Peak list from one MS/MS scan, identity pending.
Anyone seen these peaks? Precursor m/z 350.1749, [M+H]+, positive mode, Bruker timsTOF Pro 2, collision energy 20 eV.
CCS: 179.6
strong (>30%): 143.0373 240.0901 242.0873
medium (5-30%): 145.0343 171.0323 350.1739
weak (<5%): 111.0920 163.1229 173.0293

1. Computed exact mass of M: 349.1669
2. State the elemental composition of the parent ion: C17H25ClN5O+
3. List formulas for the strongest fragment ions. 240.0901 C11H15ClN3O+, 171.0323 C7H8ClN2O+, 143.0373 C6H8ClN2+
4. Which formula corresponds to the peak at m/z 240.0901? C11H15ClN3O+
5. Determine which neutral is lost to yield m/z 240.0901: C6H10N2
6. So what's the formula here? C17H24ClN5O
7. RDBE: 8
8. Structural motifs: amide, pyrrolidine, pyrazole, aryl chloride
9. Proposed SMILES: Cc1nn(CC(=O)N2CCCC2c2c(C)nn(C)c2C)c(C)c1Cl
